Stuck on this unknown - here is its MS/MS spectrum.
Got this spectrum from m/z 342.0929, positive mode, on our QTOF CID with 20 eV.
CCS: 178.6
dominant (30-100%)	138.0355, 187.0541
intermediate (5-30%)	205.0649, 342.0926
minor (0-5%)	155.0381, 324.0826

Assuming [M+H]+, subtracting the adduct gives 342.0929 - 1.0073 = 341.0856 Da for the neutral.
Accurate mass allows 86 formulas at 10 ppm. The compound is C14H16FN3O4S (+3.1 ppm, 8 rings plus double bonds).
Annotated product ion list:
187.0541 C7H11N2O2S+, loss of C7H6FNO2
138.0355 C7H5FNO+, loss of C7H12N2O3S
Cleavage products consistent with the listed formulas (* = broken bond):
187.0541 *S(=O)(=O)c1cn(CC(C)C)cn1
138.0355 *Nc1ccc(C(*)=O)cc1F
We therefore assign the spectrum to C(C)(C)Cn1cnc(S(=O)(=O)Nc2ccc(C(=O)O)cc2F)c1, a compound of formula C14H16FN3O4S.
